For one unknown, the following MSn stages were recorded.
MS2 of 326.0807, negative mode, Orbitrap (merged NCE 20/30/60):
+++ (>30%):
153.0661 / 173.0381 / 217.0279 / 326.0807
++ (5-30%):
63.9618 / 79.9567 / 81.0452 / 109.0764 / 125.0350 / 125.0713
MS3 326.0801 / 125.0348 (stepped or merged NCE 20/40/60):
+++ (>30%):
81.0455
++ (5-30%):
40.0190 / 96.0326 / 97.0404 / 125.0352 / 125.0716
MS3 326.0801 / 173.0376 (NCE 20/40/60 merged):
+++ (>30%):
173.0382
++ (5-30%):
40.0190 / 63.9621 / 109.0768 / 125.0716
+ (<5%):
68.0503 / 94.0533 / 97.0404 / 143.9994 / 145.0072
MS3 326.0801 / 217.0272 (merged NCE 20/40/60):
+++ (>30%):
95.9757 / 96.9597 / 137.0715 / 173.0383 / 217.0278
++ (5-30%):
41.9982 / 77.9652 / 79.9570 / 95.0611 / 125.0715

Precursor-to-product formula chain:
C13H16N3O5S-, minus C6H7NO gives C7H9N2O4S-
1. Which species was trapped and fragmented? [M-H]-
2. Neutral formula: C13H17N3O5S
3. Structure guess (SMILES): CCN1C=C(C(=O)OCc2c(C)noc2C)C(C)=NS1(=O)=O
4. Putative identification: (3,5-DIMETHYL-4-ISOXAZOLYL)METHYL 2-ETHYL-5-METHYL-2H-1,2,6-THIADIAZINE-4-CARBOXYLATE 1,1-DIOXIDE
